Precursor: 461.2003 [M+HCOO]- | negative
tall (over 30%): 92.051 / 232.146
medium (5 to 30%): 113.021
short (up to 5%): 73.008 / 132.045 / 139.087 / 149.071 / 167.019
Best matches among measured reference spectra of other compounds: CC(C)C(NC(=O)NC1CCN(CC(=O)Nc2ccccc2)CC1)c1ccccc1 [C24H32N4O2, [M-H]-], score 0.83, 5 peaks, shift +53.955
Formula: C22H26F2N4O2
Precursor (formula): C23H27F2N4O4-
Which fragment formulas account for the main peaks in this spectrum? 232.146 C13H18N3O-, 139.087 C7H11N2O-, 113.021 C6H3F2-, 92.051 C6H6N-
SMILES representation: CC(NC(=O)NC1CCN(CC(=O)Nc2ccccc2)CC1)c1ccc(F)c(F)c1
Putative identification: 2-[4-({[1-(3,4-difluorophenyl)ethyl]carbamoyl}amino)piperidin-1-yl]-N-phenylacetamide
Instrument: Bruker timsTOF Pro 2
CE: 60 eV
Collision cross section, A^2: 214.5
